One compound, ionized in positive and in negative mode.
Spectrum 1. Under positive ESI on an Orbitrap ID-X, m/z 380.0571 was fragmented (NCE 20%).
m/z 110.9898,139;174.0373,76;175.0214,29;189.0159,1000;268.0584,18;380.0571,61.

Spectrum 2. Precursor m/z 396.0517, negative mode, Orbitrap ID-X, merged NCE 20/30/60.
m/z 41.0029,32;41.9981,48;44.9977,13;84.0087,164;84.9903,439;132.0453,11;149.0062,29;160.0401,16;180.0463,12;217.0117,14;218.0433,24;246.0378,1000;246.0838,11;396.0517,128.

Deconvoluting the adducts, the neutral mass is 397.0604 from 380.0571 as [M+H-H2O]+, 397.0590 from 396.0517 as [M-H]-.
1. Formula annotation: C18H14F3NO4S
2. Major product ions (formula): from the [M-H]- precursor, 246.0378 C16H8NS-, 84.9903 CF3O-, 84.0087 C3H2NO2-, 41.9981 CNO-, 41.0029 C2HO-
3. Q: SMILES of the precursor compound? O=C(NCC(O)c1ccc(-c2cccs2)o1)c1ccc(OC(F)(F)F)cc1
